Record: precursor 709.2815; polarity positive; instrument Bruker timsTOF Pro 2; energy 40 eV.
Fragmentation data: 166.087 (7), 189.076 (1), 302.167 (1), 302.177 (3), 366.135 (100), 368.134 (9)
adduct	[2M+Na]+
formula	C16H25NO5S
smiles	COc1cc(C)c(NS(=O)(=O)CCOCC2CCC2)cc1OC
